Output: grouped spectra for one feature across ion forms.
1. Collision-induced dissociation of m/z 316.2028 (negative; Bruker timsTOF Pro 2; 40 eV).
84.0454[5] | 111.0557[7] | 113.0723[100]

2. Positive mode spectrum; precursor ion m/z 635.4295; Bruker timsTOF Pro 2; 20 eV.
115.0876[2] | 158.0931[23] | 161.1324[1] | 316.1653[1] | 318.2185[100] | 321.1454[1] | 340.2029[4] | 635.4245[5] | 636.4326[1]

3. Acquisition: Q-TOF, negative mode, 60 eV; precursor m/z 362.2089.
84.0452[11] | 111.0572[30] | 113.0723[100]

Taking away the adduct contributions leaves 317.2101 from 316.2028 as [M-H]-, 317.2111 from 635.4295 as [2M+H]+, 317.2107 from 362.2089 as [M+HCOO]-.
Question: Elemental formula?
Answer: C18H27N3O2
Question: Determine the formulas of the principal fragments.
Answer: from the [2M+H]+ precursor, 318.2185 C18H28N3O2+, 158.0931 C6H12N3O2+
Question: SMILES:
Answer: c1cccc(C(NC(=O)NCC2CCC(=O)N2)C(CC)CC)c1
